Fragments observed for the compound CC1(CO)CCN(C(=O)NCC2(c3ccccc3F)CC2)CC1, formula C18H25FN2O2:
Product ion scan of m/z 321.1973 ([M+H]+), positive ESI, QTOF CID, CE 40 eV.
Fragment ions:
- 70.065 0.18 C4H8N+
- 83.086 0.24 C6H11+
- 84.083 0.09 C5H10N+
- 95.086 0.23 C7H11+
- 96.081 0.25 C6H10N+
- 109.045 0.21 C7H6F+
- 112.112 0.58 C7H14N+
- 114.055 0.15
- 130.123 1.00 C7H16NO+
- 149.076 0.18 C10H10F+
- 156.102 0.20 C8H14NO2+
Ion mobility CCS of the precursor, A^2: 175.2
